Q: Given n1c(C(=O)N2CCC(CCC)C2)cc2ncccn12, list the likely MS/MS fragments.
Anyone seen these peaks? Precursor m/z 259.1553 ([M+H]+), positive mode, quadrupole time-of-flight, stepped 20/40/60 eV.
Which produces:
big peaks, > 30 %: m/z 146.036 [C7H4N3O+]	259.156 [C14H19N4O+]
mid-size peaks, 5–30 %: m/z 91.030	118.041 [C6H4N3+]
small peaks, ≤ 5 %: m/z 140.108 [C8H14NO+]
Collision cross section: 158.2
